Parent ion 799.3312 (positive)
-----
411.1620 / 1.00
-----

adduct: [2M+Na]+
formula: C17H23F3N4O3
instrument: Bruker timsTOF Pro 2
collision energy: 40 eV
ccs: 261.1
